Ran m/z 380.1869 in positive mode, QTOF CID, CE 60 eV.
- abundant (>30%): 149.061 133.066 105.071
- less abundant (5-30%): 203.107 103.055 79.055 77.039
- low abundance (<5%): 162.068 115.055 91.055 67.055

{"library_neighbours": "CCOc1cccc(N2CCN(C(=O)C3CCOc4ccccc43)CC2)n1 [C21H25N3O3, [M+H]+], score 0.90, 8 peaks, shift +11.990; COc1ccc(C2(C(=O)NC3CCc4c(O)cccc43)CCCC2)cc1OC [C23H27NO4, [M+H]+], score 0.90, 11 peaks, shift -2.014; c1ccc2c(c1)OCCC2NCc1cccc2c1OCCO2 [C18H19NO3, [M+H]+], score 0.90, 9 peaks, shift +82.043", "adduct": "[M+H]+", "formula": "C23H25NO4", "fragments": "203.107 C13H15O2+, 162.068 C10H10O2+, 149.061 C9H9O2+, 133.066 C9H9O+, 105.071 C8H9+, 103.055 C8H7+, 79.055 C6H7+, 77.039 C6H5+", "groups": "amide; benzene ring", "smiles": "c1ccc2c(c1)OCCC2NC(=O)C1(c2ccc3c(c2)OCCO3)CCCC1"}
